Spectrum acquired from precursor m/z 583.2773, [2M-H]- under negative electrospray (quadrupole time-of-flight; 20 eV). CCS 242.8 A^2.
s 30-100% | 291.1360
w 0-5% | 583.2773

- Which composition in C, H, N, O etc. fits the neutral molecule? C15H20N2O4
